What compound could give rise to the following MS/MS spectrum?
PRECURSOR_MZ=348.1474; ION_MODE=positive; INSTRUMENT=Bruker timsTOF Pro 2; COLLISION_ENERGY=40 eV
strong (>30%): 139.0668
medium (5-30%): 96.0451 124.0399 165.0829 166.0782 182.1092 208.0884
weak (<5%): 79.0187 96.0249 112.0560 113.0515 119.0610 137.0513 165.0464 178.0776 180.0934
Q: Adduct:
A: [M+H]+
Q: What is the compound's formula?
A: C16H18FN5O3
Q: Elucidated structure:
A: NC(=O)c1ccc(CNC(=O)N2CCN(c3ncccc3F)CC2)o1
Q: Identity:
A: N-[(5-carbamoylfuran-2-yl)methyl]-4-(3-fluoropyridin-2-yl)piperazine-1-carboxamide
